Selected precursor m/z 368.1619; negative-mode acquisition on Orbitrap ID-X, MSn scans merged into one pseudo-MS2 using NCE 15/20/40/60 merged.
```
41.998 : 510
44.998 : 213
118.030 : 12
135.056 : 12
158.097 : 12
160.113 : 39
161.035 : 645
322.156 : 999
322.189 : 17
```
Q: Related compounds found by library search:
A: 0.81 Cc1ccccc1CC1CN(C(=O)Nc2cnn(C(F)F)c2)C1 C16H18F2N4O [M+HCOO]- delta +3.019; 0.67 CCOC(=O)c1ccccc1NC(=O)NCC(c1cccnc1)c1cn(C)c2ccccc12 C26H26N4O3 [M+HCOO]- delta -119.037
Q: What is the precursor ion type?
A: [M+HCOO]-
Q: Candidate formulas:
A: C19H21N3O2 (+1.0 ppm), C12H21N9S (-1.1 ppm), C11H25N5O4S (+3.0 ppm), C14H22ClN7 (+3.6 ppm); 15 CHNOPSFCl formulas within 5 ppm
Q: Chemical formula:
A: C19H21N3O2
Q: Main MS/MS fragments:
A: 322.156 C19H20N3O2-; 161.035 C8H5N2O2-; 160.113 C11H14N-; 41.998 CNO-
Q: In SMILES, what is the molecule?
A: O=C(Nc1cccc(C(N)=O)c1)N1CC(C)(C)C1c1ccccc1
